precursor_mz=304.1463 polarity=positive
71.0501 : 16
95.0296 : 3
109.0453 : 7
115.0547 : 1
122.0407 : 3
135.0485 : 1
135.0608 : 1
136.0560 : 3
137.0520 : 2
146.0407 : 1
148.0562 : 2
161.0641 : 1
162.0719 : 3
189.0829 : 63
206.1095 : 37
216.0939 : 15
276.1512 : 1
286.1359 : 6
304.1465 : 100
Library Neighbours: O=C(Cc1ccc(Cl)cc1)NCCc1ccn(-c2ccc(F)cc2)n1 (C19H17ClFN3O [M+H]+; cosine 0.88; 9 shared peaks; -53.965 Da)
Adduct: [M+H]+
Formula: C16H18FN3O2
Precursor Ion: C16H19FN3O2+
Fragments: 206.1095 C11H13FN3+; 189.0829 C11H10FN2+; 71.0501 C4H7O+
Diagnostic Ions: 109.0453 = fluorobenzyl
Smiles: O=C(NCCc1ccn(-c2ccc(F)cc2)n1)C1CCCO1
Instrument: Bruker timsTOF Pro 2
Collision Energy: stepped 20/40/60 eV
Ccs: 170.2
